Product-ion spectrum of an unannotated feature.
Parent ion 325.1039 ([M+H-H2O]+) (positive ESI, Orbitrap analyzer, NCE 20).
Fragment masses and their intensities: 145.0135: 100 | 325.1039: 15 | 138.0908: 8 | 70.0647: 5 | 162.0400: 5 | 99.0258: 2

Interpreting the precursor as [M+H-H2O]+ gives M = 325.1039 + 17.0033, i.e. 342.1072 Da.
Accurate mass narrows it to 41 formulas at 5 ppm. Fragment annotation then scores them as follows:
C15H22N2O3S2 0.0 ppm, 100%
C9H23N6O2PS2 +3.0 ppm, 100%
C12H23FN2O4S2 -3.3 ppm, 100%
Parsimony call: C15H22N2O3S2 (0.0 ppm, RDBE 6) beats C9H23N6O2PS2, which covers the fragments equally but needs more heteroatom kinds.
Main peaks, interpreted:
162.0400 C6H12NS2+, loss of C9H9NO2
145.0135 C6H9S2+, loss of C9H12N2O2
138.0908 C8H12NO+, loss of C7H9NOS2
70.0647 C4H8N+, loss of C11H13NO2S2
Matched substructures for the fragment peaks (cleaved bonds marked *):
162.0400 *NCC1(*)CSCCSC1
145.0135 *CC1(*)CSCCSC1
138.0908 *Nc1ccccc1OCC
Note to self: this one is CCOc1ccccc1NC(=O)NCC1(O)CSCCSC1, C15H22N2O3S2.
